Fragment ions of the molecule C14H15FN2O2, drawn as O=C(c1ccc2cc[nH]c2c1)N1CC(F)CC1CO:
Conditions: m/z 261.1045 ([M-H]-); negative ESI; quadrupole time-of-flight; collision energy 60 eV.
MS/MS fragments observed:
mz|Relative|ion
66.0351|0.03|C4H4N-
114.0344|0.80|C8H4N-
115.0423|1.00|C8H5N-
116.0497|0.32|C8H6N-
141.0455|0.12|C9H5N2-
144.0467|0.04|C6H7FNO2-
169.0400|0.03|C10H5N2O-
209.0717|0.03|C13H9N2O-
